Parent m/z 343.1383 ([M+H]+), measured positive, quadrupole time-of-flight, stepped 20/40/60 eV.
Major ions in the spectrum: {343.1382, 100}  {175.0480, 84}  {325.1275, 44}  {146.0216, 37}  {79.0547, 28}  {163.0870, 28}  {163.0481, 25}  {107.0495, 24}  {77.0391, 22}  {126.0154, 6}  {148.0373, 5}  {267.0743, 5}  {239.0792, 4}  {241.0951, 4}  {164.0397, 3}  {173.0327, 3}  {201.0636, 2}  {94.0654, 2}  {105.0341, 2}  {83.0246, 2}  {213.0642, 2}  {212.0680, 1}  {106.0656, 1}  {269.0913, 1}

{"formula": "C15H17F3N4O2", "groups": "alcohol, aniline nitrogen, pyridine, trifluoromethyl", "smiles": "C(Nc1cc(C(F)(F)F)ccn1)C1CC(c2nc(C)no2)CC1O"}
